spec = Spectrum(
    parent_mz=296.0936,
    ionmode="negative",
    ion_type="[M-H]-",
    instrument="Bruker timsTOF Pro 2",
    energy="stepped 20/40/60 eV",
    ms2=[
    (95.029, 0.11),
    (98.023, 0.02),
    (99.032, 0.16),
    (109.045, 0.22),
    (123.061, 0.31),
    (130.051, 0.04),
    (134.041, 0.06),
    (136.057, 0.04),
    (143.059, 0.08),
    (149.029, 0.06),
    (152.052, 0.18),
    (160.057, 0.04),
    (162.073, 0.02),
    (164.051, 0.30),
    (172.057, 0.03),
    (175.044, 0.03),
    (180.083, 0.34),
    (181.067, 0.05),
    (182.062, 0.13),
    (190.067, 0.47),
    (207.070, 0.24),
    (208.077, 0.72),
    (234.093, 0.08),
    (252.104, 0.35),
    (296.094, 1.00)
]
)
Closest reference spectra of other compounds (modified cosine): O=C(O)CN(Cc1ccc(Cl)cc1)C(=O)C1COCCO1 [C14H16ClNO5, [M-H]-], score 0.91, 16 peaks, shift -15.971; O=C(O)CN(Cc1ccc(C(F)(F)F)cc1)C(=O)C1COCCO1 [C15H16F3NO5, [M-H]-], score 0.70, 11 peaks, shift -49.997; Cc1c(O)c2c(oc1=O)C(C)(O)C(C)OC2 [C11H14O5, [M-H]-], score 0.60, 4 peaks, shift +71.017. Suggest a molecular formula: C14H16FNO5. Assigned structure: O=C(O)CN(Cc1ccc(F)cc1)C(=O)C1COCCO1.
